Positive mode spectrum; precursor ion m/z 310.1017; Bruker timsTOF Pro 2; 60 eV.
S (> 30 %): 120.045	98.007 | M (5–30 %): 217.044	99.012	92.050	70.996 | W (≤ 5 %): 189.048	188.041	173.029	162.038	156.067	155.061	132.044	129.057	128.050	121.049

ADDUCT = [M+H]+
PRECURSOR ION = C17H16N3OS+
FORMULA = C17H15N3OS
GROUPS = amide; aniline nitrogen; benzene ring; thiazole
SMILES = s1cnc(CNc2ccc(C(=O)Nc3ccccc3)cc2)c1
